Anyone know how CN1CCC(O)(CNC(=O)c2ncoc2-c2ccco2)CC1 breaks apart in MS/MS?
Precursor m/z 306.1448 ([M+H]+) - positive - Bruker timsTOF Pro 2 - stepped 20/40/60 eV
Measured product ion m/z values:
# +++ [30-100%]
106.0291, 110.0971, 162.0194, 245.0930, 288.1350
# ++ [5-30%]
306.1453
# + [0-5%]
78.0342, 82.0658, 94.0656, 95.0132, 95.0732, 108.0812, 134.0242, 161.0354
